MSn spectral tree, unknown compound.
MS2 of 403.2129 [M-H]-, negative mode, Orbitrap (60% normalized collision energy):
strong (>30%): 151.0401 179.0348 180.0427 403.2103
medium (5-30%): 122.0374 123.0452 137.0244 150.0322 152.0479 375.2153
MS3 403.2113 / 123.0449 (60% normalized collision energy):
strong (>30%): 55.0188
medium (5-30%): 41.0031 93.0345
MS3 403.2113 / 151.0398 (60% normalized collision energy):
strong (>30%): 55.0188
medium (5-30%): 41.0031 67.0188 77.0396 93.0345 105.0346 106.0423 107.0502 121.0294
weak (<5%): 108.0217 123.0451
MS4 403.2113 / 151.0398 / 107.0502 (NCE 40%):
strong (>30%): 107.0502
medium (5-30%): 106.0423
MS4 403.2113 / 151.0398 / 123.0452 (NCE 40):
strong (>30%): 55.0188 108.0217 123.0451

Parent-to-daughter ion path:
C23H31O6-, minus C16H24O4 gives C7H7O2-
C23H31O6-, minus C15H24O3 gives C8H7O3-, minus CO2 gives C7H7O-
C23H31O6-, minus C15H24O3 gives C8H7O3-, minus CO gives C7H7O2-
{"formula": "C23H32O6", "name": "Mer NF5003B", "smiles": "CC1CCC2C(C)(C)C(O)C(O)CC2(C)C12Cc1c(O)cc(CO)c(C=O)c1O2"}
